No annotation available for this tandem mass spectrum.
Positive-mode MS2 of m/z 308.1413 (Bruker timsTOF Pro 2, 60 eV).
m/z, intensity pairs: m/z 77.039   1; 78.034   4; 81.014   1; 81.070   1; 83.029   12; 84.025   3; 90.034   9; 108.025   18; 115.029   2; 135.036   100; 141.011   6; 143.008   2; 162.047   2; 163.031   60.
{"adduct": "[M+H]+", "formula": "C15H18FN3O3", "groups": "ester; amide; methoxy; pyridine; imidazole; aryl fluoride", "smiles": "COC(=O)C(NC(=O)c1nc2ccccn2c1F)C(C)(C)C"}
